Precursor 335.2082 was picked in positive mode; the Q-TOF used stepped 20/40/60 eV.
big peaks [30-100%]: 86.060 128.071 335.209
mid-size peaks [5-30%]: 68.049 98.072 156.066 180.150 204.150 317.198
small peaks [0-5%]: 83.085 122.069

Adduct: [M+H]+
Formula: C17H26N4O3
Smiles: OC1CC(C(=O)Nc2cc(C)n(C3CCCCC3)n2)N(C(C)=O)C1
